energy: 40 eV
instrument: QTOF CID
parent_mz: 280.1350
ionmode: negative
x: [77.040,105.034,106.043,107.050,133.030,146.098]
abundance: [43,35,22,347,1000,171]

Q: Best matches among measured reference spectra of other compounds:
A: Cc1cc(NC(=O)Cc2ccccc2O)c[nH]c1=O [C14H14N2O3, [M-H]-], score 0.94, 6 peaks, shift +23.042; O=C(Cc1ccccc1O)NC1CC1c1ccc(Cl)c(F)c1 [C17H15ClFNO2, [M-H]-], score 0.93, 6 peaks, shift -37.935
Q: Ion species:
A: [M-H]-
Q: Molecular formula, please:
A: C18H19NO2
Q: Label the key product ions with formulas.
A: 146.098 C10H12N-; 133.030 C8H5O2-; 107.050 C7H7O-; 105.034 C7H5O-; 77.040 C6H5-
Q: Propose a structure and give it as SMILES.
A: O=C(Cc1ccccc1O)Nc1cccc2c1CCCC2
